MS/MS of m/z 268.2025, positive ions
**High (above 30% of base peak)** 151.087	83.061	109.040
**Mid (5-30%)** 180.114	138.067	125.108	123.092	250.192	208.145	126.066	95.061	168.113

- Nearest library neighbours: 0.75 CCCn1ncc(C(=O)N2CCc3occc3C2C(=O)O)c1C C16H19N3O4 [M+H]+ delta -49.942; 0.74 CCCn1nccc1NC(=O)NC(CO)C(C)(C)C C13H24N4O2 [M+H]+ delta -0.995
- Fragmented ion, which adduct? [M+H]+
- Uncharged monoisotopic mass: 267.1947
- Formulas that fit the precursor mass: C7H25N9S (-0.5 ppm), C14H25N3O2 (+2.0 ppm), C7H22FN9O (+7.8 ppm); 5 CHNOPSFCl formulas within 10 ppm
- Give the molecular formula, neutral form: C14H25N3O2
- Structure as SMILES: CCC(C)C(O)CNC(=O)c1cc(C(C)C)nn1C
- MS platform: Bruker timsTOF Pro 2
- CE: 40 eV
- CCS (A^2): 174.4
